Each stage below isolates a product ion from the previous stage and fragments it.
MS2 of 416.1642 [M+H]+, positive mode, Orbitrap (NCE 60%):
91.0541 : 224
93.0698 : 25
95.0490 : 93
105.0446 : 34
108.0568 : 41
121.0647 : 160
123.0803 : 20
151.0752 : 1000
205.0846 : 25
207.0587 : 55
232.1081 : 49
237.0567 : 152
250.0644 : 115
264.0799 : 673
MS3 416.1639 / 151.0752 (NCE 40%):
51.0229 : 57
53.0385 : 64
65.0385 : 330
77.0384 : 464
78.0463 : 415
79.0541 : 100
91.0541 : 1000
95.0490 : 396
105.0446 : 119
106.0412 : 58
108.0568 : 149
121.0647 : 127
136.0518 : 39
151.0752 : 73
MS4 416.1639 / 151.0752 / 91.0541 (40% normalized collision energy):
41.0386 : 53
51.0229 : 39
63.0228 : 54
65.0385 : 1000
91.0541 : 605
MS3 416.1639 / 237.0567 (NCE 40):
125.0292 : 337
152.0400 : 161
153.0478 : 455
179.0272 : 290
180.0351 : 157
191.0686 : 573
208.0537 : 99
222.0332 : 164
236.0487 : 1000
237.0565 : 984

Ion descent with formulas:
C21H26N3O4S+, minus C12H15N3O2S gives C9H11O2+, minus C2H4O2 gives C7H7+
C21H26N3O4S+, minus C11H15O2 gives C10H11N3O2S+
{"formula": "C21H25N3O4S", "smiles": "CCCc1cnc2c(c1SCc1cc(OC)cc(OC)c1)c(=O)n(C)c(=O)n2C"}
